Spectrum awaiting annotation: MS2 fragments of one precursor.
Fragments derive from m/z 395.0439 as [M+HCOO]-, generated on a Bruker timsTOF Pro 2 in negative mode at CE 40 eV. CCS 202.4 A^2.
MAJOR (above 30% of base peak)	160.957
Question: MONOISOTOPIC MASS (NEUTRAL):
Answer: 350.0450
Question: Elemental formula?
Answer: C14H12Cl2N6O
Question: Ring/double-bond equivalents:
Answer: 11
Question: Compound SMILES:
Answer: Clc1ccc(OC2CCN(c3ccc4nnnn4n3)C2)cc1Cl
